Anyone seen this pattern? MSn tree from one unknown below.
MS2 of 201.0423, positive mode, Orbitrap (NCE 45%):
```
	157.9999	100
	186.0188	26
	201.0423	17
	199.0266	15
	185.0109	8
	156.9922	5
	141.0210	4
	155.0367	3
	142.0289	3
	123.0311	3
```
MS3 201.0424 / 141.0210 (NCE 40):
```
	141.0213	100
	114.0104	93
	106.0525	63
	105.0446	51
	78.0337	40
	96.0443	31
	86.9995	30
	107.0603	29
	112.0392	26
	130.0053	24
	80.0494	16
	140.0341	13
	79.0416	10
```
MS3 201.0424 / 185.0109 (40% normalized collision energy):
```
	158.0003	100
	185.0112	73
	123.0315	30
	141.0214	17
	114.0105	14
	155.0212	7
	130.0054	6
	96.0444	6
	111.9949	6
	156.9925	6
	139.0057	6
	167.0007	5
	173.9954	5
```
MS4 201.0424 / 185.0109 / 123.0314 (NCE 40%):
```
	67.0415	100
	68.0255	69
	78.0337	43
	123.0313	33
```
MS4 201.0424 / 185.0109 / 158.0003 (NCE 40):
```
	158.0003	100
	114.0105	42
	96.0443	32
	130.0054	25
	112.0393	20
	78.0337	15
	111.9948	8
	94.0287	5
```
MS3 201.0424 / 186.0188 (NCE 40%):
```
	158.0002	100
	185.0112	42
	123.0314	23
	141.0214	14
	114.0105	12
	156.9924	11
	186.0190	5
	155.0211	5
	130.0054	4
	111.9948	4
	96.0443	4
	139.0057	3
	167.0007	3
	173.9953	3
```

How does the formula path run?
C8H10ClN2O2+, minus C2H4O2 gives C6H6ClN2+
C8H10ClN2O2+, minus CH4 gives C7H6ClN2O2+, minus CHClN gives C6H5NO2+
C8H10ClN2O2+, minus CH4 gives C7H6ClN2O2+, minus CHN gives C6H5ClNO2+
C8H10ClN2O2+, minus CH3 gives C7H7ClN2O2+
Q: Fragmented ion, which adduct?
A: [M+H]+
Q: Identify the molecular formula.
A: C8H9ClN2O2
Q: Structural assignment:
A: CN(C)c1ncc(C(=O)O)cc1Cl
